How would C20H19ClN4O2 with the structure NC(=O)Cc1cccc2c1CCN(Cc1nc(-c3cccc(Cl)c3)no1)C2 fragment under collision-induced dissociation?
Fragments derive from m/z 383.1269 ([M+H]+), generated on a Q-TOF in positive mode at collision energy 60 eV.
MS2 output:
intense, above 30% of base peak: m/z 157.065 [C11H9O+], 129.070 [C10H9+]
moderate, 5-30%: m/z 203.118 [C12H15N2O+], 158.097 [C11H12N+], 128.063 [C10H8+], 127.055 [C10H7+]
faint, below 5%: m/z 143.073 [C10H9N+], 131.086 [C10H11+]
CCS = 197.5
